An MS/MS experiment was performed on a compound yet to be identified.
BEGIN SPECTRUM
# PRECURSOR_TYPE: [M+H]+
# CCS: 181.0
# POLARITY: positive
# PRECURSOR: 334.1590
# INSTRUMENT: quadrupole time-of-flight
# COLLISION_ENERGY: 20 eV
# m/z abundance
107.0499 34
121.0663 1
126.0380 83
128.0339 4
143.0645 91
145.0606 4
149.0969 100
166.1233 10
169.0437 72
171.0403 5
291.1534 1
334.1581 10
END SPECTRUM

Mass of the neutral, [M+H]+ basis: 334.1590 - 1.0073 = 333.1517 Da
47 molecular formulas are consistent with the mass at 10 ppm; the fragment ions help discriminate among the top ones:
C14H24FN3O3S -1.6 ppm, 100%
C17H23N3O2S +1.9 ppm, 97%
C14H21F2N3O4 +5.1 ppm, 100%
C10H20FN9OS +6.5 ppm, 98%
C14H27N3O2S2 -8.2 ppm, 98%
C17H23N3O2S and C14H21F2N3O4 explain the fragments about equally well. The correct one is C17H23N3O2S (+1.9 ppm, RDBE 8).
Given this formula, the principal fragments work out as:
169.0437 C7H9N2OS+, loss of C10H15NO
149.0969 C10H13O+, loss of C7H11N3OS
143.0645 C6H11N2S+, loss of C11H13NO2
126.0380 C6H8NS+, loss of C11H16N2O2
107.0499 C7H7O+, loss of C10H17N3OS
The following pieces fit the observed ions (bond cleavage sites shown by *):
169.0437 *C(=O)NCc1nc(C)c(C)s1
149.0969 *Cc1ccccc1OC(C)C
143.0645 *NCc1nc(C)c(C)s1
126.0380 *Cc1nc(C)c(C)s1
Spectrum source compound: Cc1nc(CNC(=O)NCc2ccccc2OC(C)C)sc1C, C17H23N3O2S.
